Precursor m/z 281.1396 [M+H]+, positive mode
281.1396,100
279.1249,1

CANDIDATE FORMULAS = C8H17F5N4O (+0.3 ppm), C16H16N4O (-0.3 ppm), C8H18ClFN8 (-1.3 ppm), C8H20N6O3S (+2.0 ppm), C13H25FOS2 (-2.7 ppm); 10 CHNOPSFCl formulas within 5 ppm
FORMULA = C16H16N4O
NAME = 2-methyl-5-pyrrolidin-1-ylpyrazolo[1,5-a]quinazoline-3-carbaldehyde
SMILES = n1c(N2CCCC2)c2ccccc2n2nc(C)c(C=O)c12
INSTRUMENT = Orbitrap ID-X
COLLISION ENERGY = NCE 20%
